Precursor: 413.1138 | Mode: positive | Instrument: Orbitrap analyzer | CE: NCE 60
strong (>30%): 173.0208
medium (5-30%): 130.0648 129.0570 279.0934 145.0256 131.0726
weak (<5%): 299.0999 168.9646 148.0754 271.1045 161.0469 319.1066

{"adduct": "[M+H]+", "candidate_formulas": "C19H19F3N2O3S (-0.8 ppm), C13H20F3N6O2PS (+1.7 ppm), C16H26ClFN2O3S2 (+1.9 ppm), C19H17ClN6O3 (+3.5 ppm), C12H24F3N2O6PS (+5.0 ppm); 119 CHNOPSFCl formulas within 5 ppm", "formula": "C19H19F3N2O3S", "precursor_ion": "C19H20F3N2O3S+", "fragments": "279.0934 C17H12FN2O+, 271.1045 C16H13F2N2+, 173.0208 C8H4F3O+, 148.0754 C9H10NO+, 145.0256 C7H4F3+, 131.0726 C9H9N+, 130.0648 C9H8N+, 129.0570 C9H7N+", "groups": "amide; aniline nitrogen; sulfonamide; benzene ring; trifluoromethyl", "smiles": "c1ccc(C(=O)Nc2ccc3c(c2)CCCN3S(=O)(=O)CC)c(C(F)(F)F)c1"}
